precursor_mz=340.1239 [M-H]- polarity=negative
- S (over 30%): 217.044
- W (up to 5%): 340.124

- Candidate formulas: C9H21ClFN9S (-0.4 ppm), C17H19N5OS (+0.4 ppm), C12H22F2N3O4P (-1.2 ppm); 52 CHNOPSFCl formulas within 10 ppm
- Formula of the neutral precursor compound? C17H19N5OS
- Elucidated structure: Cc1c(-c2ccccc2)[nH]c(SCc2n[nH]c(C(C)C)n2)nc1=O
- MS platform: Bruker timsTOF Pro 2
- CE: 20 eV
- Collision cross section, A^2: 189.9
